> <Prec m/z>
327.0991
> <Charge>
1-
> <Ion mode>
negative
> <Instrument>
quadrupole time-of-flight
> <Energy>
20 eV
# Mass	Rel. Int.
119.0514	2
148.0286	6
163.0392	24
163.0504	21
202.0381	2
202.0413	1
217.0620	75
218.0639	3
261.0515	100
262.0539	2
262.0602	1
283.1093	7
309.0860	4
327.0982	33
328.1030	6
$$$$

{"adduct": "[M-H]-", "neutral_losses": "CO2 (carbon dioxide) to 283.1093", "formula": "C17H16N2O5", "smiles": "Cn1c(=O)oc2cc(NC(=O)C3C4C=CC(C4)C3C(=O)O)ccc21"}
